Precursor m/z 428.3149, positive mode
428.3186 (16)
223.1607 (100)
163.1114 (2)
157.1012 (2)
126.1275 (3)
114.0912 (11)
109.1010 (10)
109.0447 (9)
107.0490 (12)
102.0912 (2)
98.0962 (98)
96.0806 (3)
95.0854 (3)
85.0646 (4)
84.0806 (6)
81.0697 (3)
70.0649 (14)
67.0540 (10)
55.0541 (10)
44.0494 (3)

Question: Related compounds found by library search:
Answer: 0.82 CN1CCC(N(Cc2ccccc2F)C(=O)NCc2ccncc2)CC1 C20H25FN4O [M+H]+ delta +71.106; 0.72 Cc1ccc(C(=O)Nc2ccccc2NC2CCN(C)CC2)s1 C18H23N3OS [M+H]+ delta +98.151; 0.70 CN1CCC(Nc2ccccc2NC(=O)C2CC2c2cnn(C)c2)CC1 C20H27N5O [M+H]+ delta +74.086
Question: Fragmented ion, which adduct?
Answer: [M+H]+
Question: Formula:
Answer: C27H41NO3
Question: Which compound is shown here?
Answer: Peimisine
Question: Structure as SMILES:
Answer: CC1=C2CC3C(CC(=O)C4CC(O)CCC43C)C2CCC12OC1CC(C)CNC1C2C
Question: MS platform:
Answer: Orbitrap ID-X
Question: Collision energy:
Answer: stepped or merged NCE 20/45/60
